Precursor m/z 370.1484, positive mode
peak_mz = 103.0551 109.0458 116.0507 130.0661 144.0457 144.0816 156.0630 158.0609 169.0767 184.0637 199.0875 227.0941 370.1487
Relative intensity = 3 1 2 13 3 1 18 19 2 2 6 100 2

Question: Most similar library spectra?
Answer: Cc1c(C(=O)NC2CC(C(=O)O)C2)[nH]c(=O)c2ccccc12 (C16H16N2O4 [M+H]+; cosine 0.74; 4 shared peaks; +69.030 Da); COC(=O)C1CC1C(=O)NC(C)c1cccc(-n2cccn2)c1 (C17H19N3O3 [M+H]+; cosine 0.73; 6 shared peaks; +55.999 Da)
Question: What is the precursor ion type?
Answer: [M+H]+
Question: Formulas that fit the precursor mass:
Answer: C17H22F2N3O2P (-1.8 ppm), C19H17F2N5O (+2.7 ppm), C11H21F2N7O3S (+4.5 ppm), C14H20FN7O2S (+7.6 ppm); 79 CHNOPSFCl formulas within 10 ppm
Question: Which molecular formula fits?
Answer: C19H17F2N5O
Question: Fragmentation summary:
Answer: 227.0941 C12H11N4O+; 156.0630 C8H8F2N+
Question: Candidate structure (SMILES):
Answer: Cc1ccc2c(c1)c(=O)n(C)c1nnc(CN(C)c3c(F)cccc3F)n21
Question: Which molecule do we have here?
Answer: 1-{[(2,6-difluorophenyl)(methyl)amino]methyl}-4,7-dimethyl-4H,5H-[1,2,4]triazolo[4,3-a]quinazolin-5-one
Question: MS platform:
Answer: Bruker timsTOF Pro 2
Question: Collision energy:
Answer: stepped 20/40/60 eV
Question: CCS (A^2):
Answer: 184.9
